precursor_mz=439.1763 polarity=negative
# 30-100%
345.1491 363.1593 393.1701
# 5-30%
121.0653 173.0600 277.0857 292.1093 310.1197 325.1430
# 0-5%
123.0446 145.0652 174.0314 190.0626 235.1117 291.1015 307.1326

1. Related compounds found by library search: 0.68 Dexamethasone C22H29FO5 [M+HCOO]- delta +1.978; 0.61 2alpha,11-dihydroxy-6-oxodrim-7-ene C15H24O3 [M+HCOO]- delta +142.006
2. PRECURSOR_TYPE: [M+HCOO]-
3. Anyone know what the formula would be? C21H27FO6
4. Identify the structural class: Hydroxysteroids
5. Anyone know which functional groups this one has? ketone; alcohol; steroid-type tetracycle
6. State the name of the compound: triamcinolone
7. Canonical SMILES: CC12C=CC(=O)C=C1CCC1C3CC(O)C(O)(C(=O)CO)C3(C)CC(O)C12F
8. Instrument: Orbitrap ID-X, MSn scans merged into one pseudo-MS2
9. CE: stepped or merged NCE 15/20/40/60
